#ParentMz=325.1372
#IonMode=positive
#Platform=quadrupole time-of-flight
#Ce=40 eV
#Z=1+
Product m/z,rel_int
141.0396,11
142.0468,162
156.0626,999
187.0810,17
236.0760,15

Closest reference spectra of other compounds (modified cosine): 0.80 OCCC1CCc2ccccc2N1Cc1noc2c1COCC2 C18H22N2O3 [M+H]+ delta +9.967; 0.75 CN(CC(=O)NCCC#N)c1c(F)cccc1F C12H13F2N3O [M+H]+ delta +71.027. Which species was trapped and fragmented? [M+H]+. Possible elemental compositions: C9H18F2N8OS (+2.1 ppm), C16H18F6 (-4.2 ppm), C16H18F2N2O3 (+4.2 ppm); 50 CHNOPSFCl formulas within 10 ppm. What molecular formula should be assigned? C16H18F2N2O3. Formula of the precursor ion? C16H19F2N2O3+. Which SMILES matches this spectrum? N(CCCO)(Cc1noc2c1COCC2)c1ccc(F)c(F)c1.
